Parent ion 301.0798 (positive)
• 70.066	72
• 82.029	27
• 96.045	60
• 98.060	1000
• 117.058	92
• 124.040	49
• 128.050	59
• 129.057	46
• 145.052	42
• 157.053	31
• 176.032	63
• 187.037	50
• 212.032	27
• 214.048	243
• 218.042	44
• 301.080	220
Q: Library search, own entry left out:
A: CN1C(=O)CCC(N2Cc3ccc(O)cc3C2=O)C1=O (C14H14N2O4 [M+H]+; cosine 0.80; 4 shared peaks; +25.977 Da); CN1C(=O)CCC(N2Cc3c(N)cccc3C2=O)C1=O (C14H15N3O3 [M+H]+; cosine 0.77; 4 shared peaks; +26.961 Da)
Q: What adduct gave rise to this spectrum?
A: [M+H]+
Q: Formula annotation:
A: C13H11F3N2O3
Q: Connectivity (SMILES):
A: N(C(=O)c1oc(C)nc1C)c1ccc(OC(F)(F)F)cc1
Q: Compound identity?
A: 2,4-dimethyl-N-[4-(trifluoromethoxy)phenyl]-1,3-oxazole-5-carboxamide
Q: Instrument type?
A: Bruker timsTOF Pro 2
Q: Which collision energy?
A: 40 eV
Q: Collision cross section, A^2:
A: 172.1
